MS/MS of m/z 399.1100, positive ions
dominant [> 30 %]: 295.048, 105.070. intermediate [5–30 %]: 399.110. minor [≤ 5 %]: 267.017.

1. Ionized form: [M+H]+
2. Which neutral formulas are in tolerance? C21H19ClN2O4 (-1.5 ppm), C21H25Cl2FS (-2.7 ppm), C10H24ClFN4O7S (-2.8 ppm), C22H22O3S2 (+4.2 ppm); 95 CHNOPSFCl formulas within 5 ppm
3. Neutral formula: C21H19ClN2O4
4. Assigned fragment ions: 295.048 C13H12ClN2O4+, 105.070 C8H9+
5. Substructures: ester, benzene ring, aryl chloride
6. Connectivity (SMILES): CCOC(=O)c1nn(-c2ccccc2Cl)c(=O)cc1OCc1ccc(C)cc1
7. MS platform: Orbitrap ID-X
8. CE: NCE 15
